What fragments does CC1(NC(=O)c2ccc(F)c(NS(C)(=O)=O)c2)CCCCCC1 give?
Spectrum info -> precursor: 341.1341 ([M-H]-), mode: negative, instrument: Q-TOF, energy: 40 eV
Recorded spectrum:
263.1570:999[C15H20FN2O-] 341.1356:562[C16H22FN2O3S-] 132.0331:505[C7H4N2O-] 262.1500:221 231.0251:121 153.0469:94[C7H6FN2O-] 110.0419:90[C6H5FN-] 76.9707:85[CHO2S-] 152.0386:69 245.1665:68[C15H21N2O-] 273.1588:42
CCS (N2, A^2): 183.3
